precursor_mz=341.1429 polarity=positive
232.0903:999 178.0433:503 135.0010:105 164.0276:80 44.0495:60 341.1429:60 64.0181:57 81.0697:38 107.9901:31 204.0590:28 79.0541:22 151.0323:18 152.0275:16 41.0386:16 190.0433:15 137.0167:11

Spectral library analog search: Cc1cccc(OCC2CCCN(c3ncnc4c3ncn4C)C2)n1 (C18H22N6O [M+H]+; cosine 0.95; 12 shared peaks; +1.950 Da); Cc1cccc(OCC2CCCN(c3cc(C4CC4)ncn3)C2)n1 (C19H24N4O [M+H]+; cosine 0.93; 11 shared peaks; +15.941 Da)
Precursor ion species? [M+H]+
What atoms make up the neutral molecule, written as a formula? C18H20N4OS
Functional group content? pyridine, piperidine, thiophene, pyrimidine
Suggested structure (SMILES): Cc1cccc(OCC2CCCN(c3ncnc4ccsc34)C2)n1
Instrument: Orbitrap ID-X, MSn scans merged into one pseudo-MS2
Collision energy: stepped or merged NCE 20/30/40/60
